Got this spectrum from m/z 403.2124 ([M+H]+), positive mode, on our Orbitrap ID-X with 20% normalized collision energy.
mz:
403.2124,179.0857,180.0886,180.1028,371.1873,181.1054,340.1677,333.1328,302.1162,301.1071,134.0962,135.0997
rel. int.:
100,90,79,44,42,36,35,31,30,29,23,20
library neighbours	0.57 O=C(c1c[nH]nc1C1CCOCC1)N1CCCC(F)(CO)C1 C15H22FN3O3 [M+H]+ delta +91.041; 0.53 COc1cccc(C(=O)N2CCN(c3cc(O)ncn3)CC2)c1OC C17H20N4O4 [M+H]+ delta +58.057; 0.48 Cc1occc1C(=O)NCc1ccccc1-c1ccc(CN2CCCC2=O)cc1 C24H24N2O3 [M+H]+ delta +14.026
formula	C23H30O6
precursor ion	C23H31O6+
neutral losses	CH4O (methanol) to 371.1873
np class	Shikimates and Phenylpropanoids > Lignans > Dibenzocyclooctadienes lignans
groups	phenol; methoxy; benzene ring
smiles	c12c(cc(OC)c(OC)c1O)CC(C)C(C)Cc1cc(OC)c(OC)c(OC)c1-2
name	Schisanhenol
